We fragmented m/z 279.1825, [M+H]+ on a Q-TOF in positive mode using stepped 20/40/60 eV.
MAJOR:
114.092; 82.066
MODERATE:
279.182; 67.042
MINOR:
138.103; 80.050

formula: C14H22N4O2
smiles: COC1CC(C(=O)Nc2cnc(C(C)C)nc2)N(C)C1
